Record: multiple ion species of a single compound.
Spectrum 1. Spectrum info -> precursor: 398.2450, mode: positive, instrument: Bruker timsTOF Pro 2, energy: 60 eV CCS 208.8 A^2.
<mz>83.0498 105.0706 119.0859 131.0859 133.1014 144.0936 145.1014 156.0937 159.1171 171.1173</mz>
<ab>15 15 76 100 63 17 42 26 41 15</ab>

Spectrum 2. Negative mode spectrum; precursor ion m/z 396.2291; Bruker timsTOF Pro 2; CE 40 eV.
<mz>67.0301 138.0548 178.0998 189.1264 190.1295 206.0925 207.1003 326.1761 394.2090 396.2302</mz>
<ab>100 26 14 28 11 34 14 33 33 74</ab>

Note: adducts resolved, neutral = 397.2377 from 398.2450 as [M+H]+; 397.2364 from 396.2291 as [M-H]-.
Question: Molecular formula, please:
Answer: C23H31N3O3
Question: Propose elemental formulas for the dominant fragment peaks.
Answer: from the [M-H]- precursor, 207.1003 C12H15O3-, 206.0925 C10H12N3O2-, 138.0548 C7H8NO2-, 67.0301 C3H3N2-
Question: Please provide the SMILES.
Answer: Cc1ccc(C2(C(=O)NC3CC(Cn4ccnc4)CC3O)CCOCC2)cc1C
